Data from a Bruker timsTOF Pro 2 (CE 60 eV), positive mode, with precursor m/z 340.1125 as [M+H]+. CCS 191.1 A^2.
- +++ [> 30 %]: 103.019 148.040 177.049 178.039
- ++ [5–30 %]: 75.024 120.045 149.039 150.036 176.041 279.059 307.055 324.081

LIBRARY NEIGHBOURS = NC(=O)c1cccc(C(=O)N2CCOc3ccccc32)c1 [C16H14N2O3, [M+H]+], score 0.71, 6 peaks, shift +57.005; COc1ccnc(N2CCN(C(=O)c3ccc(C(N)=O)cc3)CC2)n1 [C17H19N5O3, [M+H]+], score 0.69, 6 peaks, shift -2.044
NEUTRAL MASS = 339.1041
FORMULA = C18H17N3O2S
RDBE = 12
GROUPS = amide, benzene ring, thiazole
SMILES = CC(C)c1nc2ccc(NC(=O)c3ccc(C(N)=O)cc3)cc2s1
NAME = N1-[2-(propan-2-yl)-1,3-benzothiazol-6-yl]benzene-1,4-dicarboxamide
